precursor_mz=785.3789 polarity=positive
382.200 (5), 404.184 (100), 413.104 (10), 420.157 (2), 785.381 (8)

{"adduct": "[2M+Na]+", "neutral_mass": "381.1940", "formula": "C23H27NO4", "instrument": "Bruker timsTOF Pro 2", "collision_energy": "20 eV", "ccs": "277.5"}
